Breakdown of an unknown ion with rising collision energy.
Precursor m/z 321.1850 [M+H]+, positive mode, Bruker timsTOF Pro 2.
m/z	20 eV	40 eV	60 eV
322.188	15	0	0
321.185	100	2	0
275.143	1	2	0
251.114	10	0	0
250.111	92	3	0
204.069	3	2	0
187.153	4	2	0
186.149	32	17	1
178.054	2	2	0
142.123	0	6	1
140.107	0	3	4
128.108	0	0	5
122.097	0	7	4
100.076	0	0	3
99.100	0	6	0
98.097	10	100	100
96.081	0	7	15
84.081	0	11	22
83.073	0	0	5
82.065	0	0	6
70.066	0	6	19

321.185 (C14H29N2O4S+) dominates at low energy and 98.097 (C6H12N+) at high energy.
FRAGMENTS	250.111 C10H20NO4S+, 186.149 C10H20NO2+, 98.097 C6H12N+, 96.081 C6H10N+, 84.081 C5H10N+, 70.066 C4H8N+
FORMULA	C14H28N2O4S
SMILES	CCOCC(O)CN1CCC(S(=O)(=O)N2CCCC2)CC1
